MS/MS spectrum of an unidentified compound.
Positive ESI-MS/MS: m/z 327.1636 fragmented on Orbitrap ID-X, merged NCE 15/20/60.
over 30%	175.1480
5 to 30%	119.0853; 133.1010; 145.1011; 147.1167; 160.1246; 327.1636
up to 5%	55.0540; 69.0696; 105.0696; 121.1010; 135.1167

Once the [M+H]+ adduct is accounted for, M = 327.1636 - 1.0073 = 326.1563 Da.
19 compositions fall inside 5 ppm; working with C18H22N4S (-0.6 ppm; RDBE 10).
How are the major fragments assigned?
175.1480 C13H19+, loss of C5H4N4S
160.1246 C12H16+, loss of C6H7N4S
147.1167 C11H15+, loss of C7H8N4S
145.1011 C11H13+, loss of C7H10N4S
119.0853 C9H11+, loss of C9H12N4S
55.0540 C4H7+, loss of C14H16N4S
Matched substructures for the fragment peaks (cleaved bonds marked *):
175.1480 *Cc1c(C)cc(C(C)(C)C)cc1C
160.1246 *c1c(C)cc(C(C)(C)C)cc1C
119.0853 *Cc1c(C)cc(*)cc1C
55.0540 *C(C)(C)C
Everything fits S(Cc1c(C)cc(C(C)(C)C)cc1C)c1ncnc2nc[nH]c12, a C18H22N4S molecule.
